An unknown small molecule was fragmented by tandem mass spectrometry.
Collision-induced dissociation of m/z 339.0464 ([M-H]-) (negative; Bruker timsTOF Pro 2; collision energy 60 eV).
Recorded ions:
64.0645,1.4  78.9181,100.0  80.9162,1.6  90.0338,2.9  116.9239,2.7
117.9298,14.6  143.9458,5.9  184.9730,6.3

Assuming [M-H]-, what neutral mass results? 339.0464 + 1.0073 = 340.0537 Da.
Elemental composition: C13H17BrN4O2, +0.6 ppm, RDBE 7.
Fragment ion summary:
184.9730 C6H6BrN2-, loss of C7H10N2O2
78.9181 Br-, loss of C13H16N4O2; bromide
Match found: C13H17BrN4O2 / O=C(c1[nH]nc(C2CC2)c1Br)N1CCOC2CNCC21
